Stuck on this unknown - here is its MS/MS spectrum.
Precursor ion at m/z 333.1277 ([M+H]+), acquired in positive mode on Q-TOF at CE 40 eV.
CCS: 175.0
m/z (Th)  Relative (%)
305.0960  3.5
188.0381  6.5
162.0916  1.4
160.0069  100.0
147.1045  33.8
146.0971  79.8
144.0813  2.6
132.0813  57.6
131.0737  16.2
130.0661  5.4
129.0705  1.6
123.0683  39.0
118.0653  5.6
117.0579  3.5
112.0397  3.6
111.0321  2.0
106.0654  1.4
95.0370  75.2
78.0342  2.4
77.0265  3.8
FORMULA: C17H20N2O3S
SMILES: CCOc1ccc(S(=O)(=O)N2CCC(C)c3ccccc32)cn1
